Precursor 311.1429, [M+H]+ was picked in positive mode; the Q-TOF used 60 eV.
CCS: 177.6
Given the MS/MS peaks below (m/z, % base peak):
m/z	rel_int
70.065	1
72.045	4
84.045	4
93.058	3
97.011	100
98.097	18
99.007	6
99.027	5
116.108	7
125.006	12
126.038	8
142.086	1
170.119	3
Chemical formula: C15H22N2O3S. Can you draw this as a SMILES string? CC1CN(C(=O)CCNC(=O)Cc2cccs2)CC(C)O1.
